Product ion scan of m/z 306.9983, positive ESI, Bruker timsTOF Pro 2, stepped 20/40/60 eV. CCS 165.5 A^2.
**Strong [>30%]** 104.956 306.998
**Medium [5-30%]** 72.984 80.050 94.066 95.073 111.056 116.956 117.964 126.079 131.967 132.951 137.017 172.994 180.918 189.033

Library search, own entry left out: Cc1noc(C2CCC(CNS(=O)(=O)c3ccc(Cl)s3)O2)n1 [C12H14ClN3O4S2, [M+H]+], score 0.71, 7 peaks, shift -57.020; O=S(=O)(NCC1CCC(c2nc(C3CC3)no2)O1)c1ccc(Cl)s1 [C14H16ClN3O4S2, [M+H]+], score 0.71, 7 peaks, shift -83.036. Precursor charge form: [M+H]+. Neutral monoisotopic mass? 305.9900. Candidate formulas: C10H11ClN2O3S2 (+3.5 ppm), C13HF3N2O4 (+7.1 ppm), C9H6ClF2N4O2P (+8.3 ppm), C9H4F2N2O8 (-8.3 ppm); 84 CHNOPSFCl formulas within 10 ppm. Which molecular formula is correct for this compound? C10H11ClN2O3S2. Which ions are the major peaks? 189.033 C6H9N2O3S+; 180.918 C4H2ClO2S2+; 126.079 C6H10N2O+; 117.964 C4H3ClS+; 116.956 C4H2ClS+; 111.056 C5H7N2O+; 94.066 C6H8N+; 80.050 C5H6N+. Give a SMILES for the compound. n1oc(C(C)C)cc1NS(=O)(=O)c1ccc(Cl)s1.
